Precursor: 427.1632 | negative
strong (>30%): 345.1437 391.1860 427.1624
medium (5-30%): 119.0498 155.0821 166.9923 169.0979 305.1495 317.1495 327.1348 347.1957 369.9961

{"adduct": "[M+Cl]-", "formula": "C20H28N2O6", "precursor_ion": "C20H28ClN2O6-", "fragments": "391.1860 C20H27N2O6-; 345.1437 C18H21N2O5-; 169.0979 C8H13N2O2-", "name": "JPM-OEt", "smiles": "CCOC(=O)C1OC1C(=O)NC(CC(C)C)C(=O)NCCc1ccc(O)cc1", "instrument": "Orbitrap ID-X, MSn scans merged into one pseudo-MS2", "collision_energy": "stepped or merged NCE 15/20/40/60"}
